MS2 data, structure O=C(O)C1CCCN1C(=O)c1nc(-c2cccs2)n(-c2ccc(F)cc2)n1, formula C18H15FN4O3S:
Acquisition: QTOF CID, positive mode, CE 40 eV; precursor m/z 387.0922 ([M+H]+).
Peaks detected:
small, ≤ 5 % at m/z 341.0878 [C17H14FN4OS+].
medium, 5–30 % at m/z 290.0402, 135.0363.
large, > 30 % at m/z 272.0293 [C13H7FN3OS+].
